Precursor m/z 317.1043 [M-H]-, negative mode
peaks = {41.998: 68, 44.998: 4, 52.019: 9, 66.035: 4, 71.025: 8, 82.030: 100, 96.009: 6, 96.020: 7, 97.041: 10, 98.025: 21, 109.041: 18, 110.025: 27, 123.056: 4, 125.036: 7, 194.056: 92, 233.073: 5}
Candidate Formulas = C12H21F3O4S (+1.0 ppm), C11H20F2O8 (-3.3 ppm), C15H15FN4O3 (-3.9 ppm), C9H23ClN4O4S (-4.0 ppm), C7H17ClF2N8O2 (-4.8 ppm); 32 CHNOPSFCl formulas within 5 ppm
Formula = C15H15FN4O3
Fragments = 194.056 C8H8N3O3-; 110.025 C5H4NO2-; 98.025 C4H4NO2-; 82.030 C4H4NO-; 41.998 CNO-
Diagnostic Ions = 41.998 = cyanate
Groups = amide; lactam; benzene ring; aryl fluoride
Smiles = Cc1noc(CNC(=O)C2CC(=O)N(c3ccc(F)cc3)C2)n1
Instrument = Orbitrap ID-X, MSn scans merged into one pseudo-MS2
Collision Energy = NCE 15/20/40/60 merged
